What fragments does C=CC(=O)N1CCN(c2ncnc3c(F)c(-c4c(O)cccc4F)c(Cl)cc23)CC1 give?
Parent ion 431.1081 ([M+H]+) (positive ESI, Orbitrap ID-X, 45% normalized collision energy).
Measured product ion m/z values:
| m/z | Intensität |
| ---: | ---: |
| 56.049 | 0.13 |
| 69.033 | 0.08 |
| 70.065 | 0.23 |
| 71.060 | 0.08 |
| 82.065 | 0.25 |
| 96.081 | 0.15 |
| 124.076 | 1.00 |
| 334.057 | 0.11 |
